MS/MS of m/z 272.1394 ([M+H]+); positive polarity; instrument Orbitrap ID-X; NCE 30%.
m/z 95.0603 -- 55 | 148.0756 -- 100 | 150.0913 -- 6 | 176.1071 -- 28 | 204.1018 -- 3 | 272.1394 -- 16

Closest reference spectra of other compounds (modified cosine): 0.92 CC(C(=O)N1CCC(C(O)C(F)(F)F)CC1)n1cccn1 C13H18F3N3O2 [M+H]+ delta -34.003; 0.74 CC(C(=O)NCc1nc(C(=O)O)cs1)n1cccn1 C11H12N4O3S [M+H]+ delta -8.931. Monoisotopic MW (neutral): 271.1321. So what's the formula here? C15H17N3O2. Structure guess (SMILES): CC(C(=O)N1CCc2ccc(O)cc2C1)n1cccn1.
